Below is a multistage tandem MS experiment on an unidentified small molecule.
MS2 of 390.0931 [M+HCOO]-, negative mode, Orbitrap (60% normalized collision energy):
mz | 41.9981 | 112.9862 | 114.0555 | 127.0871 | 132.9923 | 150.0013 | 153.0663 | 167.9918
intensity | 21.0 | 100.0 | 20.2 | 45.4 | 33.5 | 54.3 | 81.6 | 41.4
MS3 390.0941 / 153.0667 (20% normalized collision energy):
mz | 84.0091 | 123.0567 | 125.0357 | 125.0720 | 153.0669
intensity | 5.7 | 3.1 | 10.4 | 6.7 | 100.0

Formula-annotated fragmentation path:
C15H18F2N3O5S-, minus C8H9F2NO3S gives C7H9N2O2-
FORMULA	C14H17F2N3O3S
SMILES	C(=O)(NCC(=O)N1CCCC1C(=O)NC)c1ccsc1C(F)F
